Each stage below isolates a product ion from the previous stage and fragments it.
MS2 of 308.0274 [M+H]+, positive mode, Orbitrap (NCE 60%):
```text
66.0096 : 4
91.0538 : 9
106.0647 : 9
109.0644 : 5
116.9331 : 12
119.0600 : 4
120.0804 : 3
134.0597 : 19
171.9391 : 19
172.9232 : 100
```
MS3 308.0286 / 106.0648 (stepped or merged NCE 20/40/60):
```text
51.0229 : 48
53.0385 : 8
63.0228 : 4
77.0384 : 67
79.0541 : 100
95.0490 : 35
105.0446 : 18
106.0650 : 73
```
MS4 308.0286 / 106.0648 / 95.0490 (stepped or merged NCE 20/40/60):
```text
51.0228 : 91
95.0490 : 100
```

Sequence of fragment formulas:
C14H15BrNO2+, minus C7H7BrO2 gives C7H8N+
Formula: C14H14BrNO2
Smiles: CCN(C(=O)c1ccc(Br)o1)c1cccc(C)c1
